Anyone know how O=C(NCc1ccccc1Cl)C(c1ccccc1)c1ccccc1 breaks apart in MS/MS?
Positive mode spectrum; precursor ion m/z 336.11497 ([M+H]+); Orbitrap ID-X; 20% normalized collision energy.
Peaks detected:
125.01524[162] [C7H6Cl+]; 140.02629[21] [C7H7ClN+]; 142.04172[36] [C7H9ClN+]; 167.08548[144] [C13H11+]; 201.04645[81]; 230.07314[203] [C14H13ClN+]; 258.06802[34] [C15H13ClNO+]; 336.11459[1000] [C21H19ClNO+]
